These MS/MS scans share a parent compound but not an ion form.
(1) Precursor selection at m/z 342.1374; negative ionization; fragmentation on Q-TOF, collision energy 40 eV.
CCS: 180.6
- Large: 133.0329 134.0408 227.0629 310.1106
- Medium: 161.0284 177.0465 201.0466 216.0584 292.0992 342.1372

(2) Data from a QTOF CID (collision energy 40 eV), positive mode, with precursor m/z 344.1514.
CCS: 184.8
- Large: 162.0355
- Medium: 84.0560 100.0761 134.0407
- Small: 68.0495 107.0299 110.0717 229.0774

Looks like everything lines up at 343.1447 from 342.1374 as [M-H]-, 343.1441 from 344.1514 as [M+H]+ neutral.
{"formula": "C17H18FN5O2", "fragments": "from the [M-H]- precursor, 310.1106 C16H13FN5O-, 292.0992 C16H11FN5-, 227.0629 C13H8FN2O-, 134.0408 C8H5FN-, 133.0329 C8H4FN-", "smiles": "COC1CC(c2nncn2C)N(C(=O)c2cc3c(F)cccc3[nH]2)C1", "name": "4-fluoro-2-[(2S,4R)-4-methoxy-2-(4-methyl-4H-1,2,4-triazol-3-yl)pyrrolidine-1-carbonyl]-1H-indole"}
